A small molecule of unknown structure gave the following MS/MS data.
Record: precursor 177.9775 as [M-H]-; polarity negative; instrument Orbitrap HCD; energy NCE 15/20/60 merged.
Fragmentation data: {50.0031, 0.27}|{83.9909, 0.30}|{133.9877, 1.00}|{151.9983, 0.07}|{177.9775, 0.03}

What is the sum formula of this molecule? C5H3F2NO2S
Structure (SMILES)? O=C(O)C(F)(F)c1nccs1
